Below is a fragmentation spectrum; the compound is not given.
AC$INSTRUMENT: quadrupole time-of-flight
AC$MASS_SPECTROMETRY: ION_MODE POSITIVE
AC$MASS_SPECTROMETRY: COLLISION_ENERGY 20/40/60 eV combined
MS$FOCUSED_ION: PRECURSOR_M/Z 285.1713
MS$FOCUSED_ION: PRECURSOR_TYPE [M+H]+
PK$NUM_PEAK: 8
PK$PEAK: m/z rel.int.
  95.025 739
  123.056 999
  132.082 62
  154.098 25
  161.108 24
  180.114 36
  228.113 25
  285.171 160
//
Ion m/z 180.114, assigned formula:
C9H14N3O+
Identify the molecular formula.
C16H20N4O
How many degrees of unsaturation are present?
9
Compound:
1-(1-ethyl-1H-pyrazole-4-carbonyl)-4-methyl-2,3,4,5-tetrahydro-1H-1,4-benzodiazepine
Please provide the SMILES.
CCn1cc(C(=O)N2CCN(C)Cc3ccccc32)cn1
